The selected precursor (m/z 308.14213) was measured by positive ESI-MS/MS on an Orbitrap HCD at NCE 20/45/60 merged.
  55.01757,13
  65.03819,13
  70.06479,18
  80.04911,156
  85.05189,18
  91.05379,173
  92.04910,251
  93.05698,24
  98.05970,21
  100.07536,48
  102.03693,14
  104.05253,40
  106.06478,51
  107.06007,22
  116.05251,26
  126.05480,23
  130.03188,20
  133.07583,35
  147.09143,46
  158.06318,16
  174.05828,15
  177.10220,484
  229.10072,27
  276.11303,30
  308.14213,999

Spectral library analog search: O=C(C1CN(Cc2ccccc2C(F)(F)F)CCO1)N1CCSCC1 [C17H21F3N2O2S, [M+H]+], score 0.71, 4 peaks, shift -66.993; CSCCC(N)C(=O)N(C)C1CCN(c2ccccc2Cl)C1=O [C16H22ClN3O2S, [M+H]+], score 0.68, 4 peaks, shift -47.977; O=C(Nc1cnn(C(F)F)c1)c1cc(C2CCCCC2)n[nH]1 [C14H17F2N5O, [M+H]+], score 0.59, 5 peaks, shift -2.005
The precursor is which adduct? [M+H]+
What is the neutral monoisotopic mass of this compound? 307.1354
Molecular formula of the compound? C15H21N3O2S
Key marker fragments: 100.07536 = methylene-morpholinium
Enter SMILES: c1cc(CN2CCOC(C(=O)N3CCSCC3)C2)ccn1
